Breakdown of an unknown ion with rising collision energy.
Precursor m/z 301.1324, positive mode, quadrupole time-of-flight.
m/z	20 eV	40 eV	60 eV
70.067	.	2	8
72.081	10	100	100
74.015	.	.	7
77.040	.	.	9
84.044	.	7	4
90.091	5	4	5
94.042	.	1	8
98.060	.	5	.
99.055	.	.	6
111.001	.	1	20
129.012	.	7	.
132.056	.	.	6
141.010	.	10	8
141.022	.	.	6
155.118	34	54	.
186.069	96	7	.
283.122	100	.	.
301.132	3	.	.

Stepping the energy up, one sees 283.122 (C14H20ClN2O2+) lose its lead to 72.081 (C4H10N+).
Adduct: [M+H]+
Formula: C14H21ClN2O3
Smiles: CC(CNC(=O)NCC(C)(C)O)Oc1cccc(Cl)c1
Name: 1-[2-(3-chlorophenoxy)propyl]-3-(2-hydroxy-2-methylpropyl)urea
